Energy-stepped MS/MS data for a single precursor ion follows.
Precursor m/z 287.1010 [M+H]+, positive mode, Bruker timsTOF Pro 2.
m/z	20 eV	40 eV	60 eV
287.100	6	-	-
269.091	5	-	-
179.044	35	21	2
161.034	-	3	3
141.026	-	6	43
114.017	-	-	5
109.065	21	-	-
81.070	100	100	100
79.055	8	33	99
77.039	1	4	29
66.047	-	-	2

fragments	179.044 C6H6F3N2O+, 141.026 C6H3F2N2+, 109.065 C7H9O+, 81.070 C6H9+, 79.055 C6H7+, 77.039 C6H5+
formula	C13H13F3N2O2
smiles	O=C(Nc1cc(C(F)(F)F)c[nH]c1=O)C1CC=CCC1
name	N-[2-oxo-5-(trifluoromethyl)-1,2-dihydropyridin-3-yl]cyclohex-3-ene-1-carboxamide
